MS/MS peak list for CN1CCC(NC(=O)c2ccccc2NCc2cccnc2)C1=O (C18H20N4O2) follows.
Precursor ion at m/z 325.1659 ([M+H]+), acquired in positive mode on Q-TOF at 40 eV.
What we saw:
peaks <- data.frame(productMz = c(211.0870, 132.0447, 92.0494, 183.0917, 166.0656, 184.0759, 182.0841, 106.0289, 209.0710, 210.0778),
  intensity = c(100, 22, 14, 12, 8, 6, 6, 5, 3, 2),
  annotation = c("C13H11N2O+", "C8H6NO+", "C6H6N+", "C12H11N2+", "C12H8N+", NA, "C12H10N2+", NA, "C13H9N2O+", "C13H10N2O+"))
